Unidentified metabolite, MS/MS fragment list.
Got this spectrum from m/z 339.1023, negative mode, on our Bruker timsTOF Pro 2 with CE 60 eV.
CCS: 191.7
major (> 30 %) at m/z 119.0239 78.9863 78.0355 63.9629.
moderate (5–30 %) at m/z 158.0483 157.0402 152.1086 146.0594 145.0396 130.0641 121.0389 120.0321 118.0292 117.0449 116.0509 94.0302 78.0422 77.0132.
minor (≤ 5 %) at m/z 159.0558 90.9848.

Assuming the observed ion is [M-H]-, M is 339.1023 + 1.0073 = 340.1096 Da.
The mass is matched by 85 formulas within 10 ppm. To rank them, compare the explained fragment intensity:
C15H20N2O5S +0.8 ppm, 100%
C9H21N6O4PS +3.9 ppm, 96%
C14H18FN4O3P -1.4 ppm, 84%
C13H14F2N6O3 +0.1 ppm, 76%
C15H18ClFN4O2 -1.9 ppm, 76%
C15H20N2O5S is favoured by the fragmentation data (+0.8 ppm; RDBE 7).
Here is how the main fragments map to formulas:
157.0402 C9H5N2O-, loss of C6H14O4S
152.1086 C9H14NO-, loss of C6H5NO4S
145.0396 C8H5N2O-, loss of C7H14O4S
121.0389 C6H5N2O-, loss of C9H14O4S
119.0239 C6H3N2O-, loss of C9H16O4S
94.0302 C5H4NO-, loss of C10H15NO4S
78.9863 CH3O2S-, loss of C14H16N2O3
78.0355 C5H4N-, loss of C10H15NO5S
63.9629 O2S-, loss of C15H19N2O3
Fragment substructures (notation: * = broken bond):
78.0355 *c1ccc(*)nc1
Confirmed: CCCCN(C(=O)c1ccc(C(=O)O)nc1)C1CCS(=O)(=O)C1 (C15H20N2O5S).
